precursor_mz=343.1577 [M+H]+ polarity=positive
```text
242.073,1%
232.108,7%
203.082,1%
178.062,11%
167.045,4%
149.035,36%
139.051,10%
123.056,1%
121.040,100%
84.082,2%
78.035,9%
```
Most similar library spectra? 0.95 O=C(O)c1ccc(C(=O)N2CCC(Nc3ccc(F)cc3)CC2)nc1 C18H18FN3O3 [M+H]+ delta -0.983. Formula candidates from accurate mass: C18H19FN4O2 (+3.6 ppm), C10H24ClFN8S (-3.8 ppm), C13H19F5N4O (+7.4 ppm), C12H24ClFN4O4 (+10.0 ppm); 54 CHNOPSFCl formulas within 10 ppm. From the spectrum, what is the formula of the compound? C18H19FN4O2. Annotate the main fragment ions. 178.062 C8H8N3O2+; 149.035 C7H5N2O2+; 121.040 C6H5N2O+. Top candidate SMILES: NC(=O)c1ccc(C(=O)N2CCC(Nc3ccccc3F)CC2)nc1. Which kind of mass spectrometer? Bruker timsTOF Pro 2. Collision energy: 40 eV.
